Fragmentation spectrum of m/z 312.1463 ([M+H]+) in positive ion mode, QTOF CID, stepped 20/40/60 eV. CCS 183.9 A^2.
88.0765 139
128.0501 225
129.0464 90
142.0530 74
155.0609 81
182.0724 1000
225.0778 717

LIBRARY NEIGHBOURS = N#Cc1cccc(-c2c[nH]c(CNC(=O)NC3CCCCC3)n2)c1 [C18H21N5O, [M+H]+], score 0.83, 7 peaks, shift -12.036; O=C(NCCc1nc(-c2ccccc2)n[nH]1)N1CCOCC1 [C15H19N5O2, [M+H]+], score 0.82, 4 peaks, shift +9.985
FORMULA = C16H17N5O2
PRECURSOR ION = C16H18N5O2+
FRAGMENTS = 225.0778 C12H9N4O+; 182.0724 C11H8N3+; 155.0609 C10H7N2+; 128.0501 C9H6N+; 88.0765 C4H10NO+
NEUTRAL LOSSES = C4H9NO (morpholine) to 225.0778
SMILES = N#Cc1cccc(-c2c[nH]c(CNC(=O)N3CCOCC3)n2)c1
